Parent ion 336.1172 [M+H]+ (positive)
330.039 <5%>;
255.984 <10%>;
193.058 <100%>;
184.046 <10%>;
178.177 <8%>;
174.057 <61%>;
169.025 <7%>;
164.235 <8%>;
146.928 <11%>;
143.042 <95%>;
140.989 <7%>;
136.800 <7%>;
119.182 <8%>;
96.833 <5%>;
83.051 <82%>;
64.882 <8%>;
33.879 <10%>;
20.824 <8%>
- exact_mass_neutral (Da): 335.1093
- Which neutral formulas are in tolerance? C13H16F3N3O4 (+1.9 ppm), C10H18ClN7O4 (-2.9 ppm), C15H17N3O6 (-5.4 ppm); 68 CHNOPSFCl formulas within 10 ppm
- What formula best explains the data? C13H16F3N3O4
- Which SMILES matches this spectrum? O=C(Nc1cccn(CC(F)(F)F)c1=O)NC1(CO)CCOC1
- Instrument: Bruker timsTOF Pro 2
- Collision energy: 60 eV
- CCS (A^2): 227.8
